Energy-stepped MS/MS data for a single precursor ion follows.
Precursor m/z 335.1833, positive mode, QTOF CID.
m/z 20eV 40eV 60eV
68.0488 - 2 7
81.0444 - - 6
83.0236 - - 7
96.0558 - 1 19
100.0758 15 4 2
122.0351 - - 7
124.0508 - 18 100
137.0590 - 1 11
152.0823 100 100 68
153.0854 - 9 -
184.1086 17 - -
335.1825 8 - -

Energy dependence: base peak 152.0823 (C7H10N3O+) at low CE -> 124.0508 (C5H6N3O+) at high CE.
Q: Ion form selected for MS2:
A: [M+H]+
Q: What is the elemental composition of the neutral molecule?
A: C15H22N6O3
Q: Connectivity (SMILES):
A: CCc1cc(NC(=O)N2CC(OC)CC2c2nc(C)no2)n(C)n1
